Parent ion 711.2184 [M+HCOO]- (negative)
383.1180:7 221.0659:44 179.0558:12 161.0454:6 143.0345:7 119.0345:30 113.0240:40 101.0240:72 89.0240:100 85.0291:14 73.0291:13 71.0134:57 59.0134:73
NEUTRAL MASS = 666.2219
FORMULA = C24H42O21
PRECURSOR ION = C25H43O23-
RDBE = 4
CLASS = Organooxygen compounds / Carbohydrates and carbohydrate conjugates
NP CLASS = Carbohydrates; Saccharides
SMILES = OCC1OC(OCC2OC(OCC3OC(OCC4OC(O)C(O)C(O)C4O)C(O)C(O)C3O)C(O)C(O)C2O)C(O)C(O)C1O
NAME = Isomaltotetraose
INSTRUMENT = Orbitrap ID-X
COLLISION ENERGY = NCE 60%
